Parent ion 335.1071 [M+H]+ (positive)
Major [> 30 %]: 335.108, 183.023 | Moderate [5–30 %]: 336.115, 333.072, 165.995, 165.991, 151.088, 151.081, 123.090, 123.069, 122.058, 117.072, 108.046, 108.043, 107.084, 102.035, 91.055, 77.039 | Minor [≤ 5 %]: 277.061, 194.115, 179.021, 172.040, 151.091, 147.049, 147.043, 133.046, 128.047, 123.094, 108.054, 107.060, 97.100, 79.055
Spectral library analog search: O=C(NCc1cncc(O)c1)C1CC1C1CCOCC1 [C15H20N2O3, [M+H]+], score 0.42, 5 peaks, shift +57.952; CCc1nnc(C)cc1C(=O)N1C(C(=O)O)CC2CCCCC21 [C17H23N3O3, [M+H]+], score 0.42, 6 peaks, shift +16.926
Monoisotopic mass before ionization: 334.0987
Candidate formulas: C12H25F2O2PS2 (-1.0 ppm), C16H18N2O4S (+3.3 ppm), C9H19FN2O10 (-7.6 ppm); 91 CHNOPSFCl formulas within 10 ppm
Identify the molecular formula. C16H18N2O4S
Product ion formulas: 102.035 C7H4N+; 91.055 C7H7+; 77.039 C6H5+
Which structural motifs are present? carboxylic acid; nitrile; sulfonamide; benzene ring; pyrrolidine
Any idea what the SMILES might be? N#Cc1ccccc1S(=O)(=O)N1C(C(=O)O)CC2CCCCC21
Molecule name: (2S,3aS,7aS)-1-(2-cyanobenzenesulfonyl)-octahydro-1H-indole-2-carboxylic acid
MS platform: Bruker timsTOF Pro 2
Which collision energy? stepped 20/40/60 eV
Collision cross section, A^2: 177.1
